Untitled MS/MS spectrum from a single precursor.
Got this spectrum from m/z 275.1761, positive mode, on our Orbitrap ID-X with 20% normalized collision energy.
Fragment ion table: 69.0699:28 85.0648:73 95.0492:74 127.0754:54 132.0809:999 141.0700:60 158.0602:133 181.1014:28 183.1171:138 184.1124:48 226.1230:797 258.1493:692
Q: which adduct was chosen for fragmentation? [M+H]+
From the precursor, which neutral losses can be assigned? H3N (ammonia) to 258.1493
Candidate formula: C16H22N2O2
Functional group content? amide, methoxy, primary amine, benzene ring
Report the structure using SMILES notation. C1CC(CC(=O)NC2Cc3ccccc3C2N)(OC)C1
